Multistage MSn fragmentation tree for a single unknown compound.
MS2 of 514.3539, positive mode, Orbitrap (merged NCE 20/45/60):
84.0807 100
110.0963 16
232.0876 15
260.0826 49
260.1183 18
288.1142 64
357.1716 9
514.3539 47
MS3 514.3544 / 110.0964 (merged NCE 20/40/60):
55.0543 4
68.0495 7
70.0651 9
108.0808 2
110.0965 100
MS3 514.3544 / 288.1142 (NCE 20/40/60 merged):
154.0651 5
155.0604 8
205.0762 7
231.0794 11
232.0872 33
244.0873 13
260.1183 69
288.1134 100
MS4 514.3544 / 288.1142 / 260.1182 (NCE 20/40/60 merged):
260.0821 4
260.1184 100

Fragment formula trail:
C32H44N5O+, minus C25H32N4O gives C7H12N+
C32H44N5O+, minus C14H30N2 gives C18H14N3O+, minus CO gives C17H14N3+
- Ionized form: [M+H]+
- What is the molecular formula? C32H43N5O
- Predicted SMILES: CC(C)CCN(CCC(C)C)C(=O)c1ccc2nc(-c3ccc(C#N)cc3)c(CCCN3CCCC3)n2c1
